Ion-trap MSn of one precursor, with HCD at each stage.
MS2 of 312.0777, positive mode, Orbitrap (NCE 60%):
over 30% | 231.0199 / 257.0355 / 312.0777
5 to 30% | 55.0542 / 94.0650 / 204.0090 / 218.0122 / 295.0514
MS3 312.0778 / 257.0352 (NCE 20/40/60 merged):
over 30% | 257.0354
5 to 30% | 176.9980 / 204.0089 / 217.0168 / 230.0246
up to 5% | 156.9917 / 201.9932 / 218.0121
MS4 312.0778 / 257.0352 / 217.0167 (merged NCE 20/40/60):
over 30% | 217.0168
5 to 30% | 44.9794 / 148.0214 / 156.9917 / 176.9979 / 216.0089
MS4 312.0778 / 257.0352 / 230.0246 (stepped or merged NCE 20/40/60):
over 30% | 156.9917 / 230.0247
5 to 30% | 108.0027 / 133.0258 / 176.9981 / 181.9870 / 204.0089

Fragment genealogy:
C14H13F3N3S+, minus C3H5N gives C11H8F3N2S+, minus C2H2N gives C9H6F3NS+
C14H13F3N3S+, minus C3H5N gives C11H8F3N2S+, minus CHN gives C10H7F3NS+
{"adduct": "[M+H]+", "formula": "C14H12F3N3S", "name": "1-(6-(Trifluoromethyl)benzo[d]thiazol-2-yl)piperidine-4-carbonitrile", "smiles": "C(#N)C1CCN(c2nc3ccc(C(F)(F)F)cc3s2)CC1"}
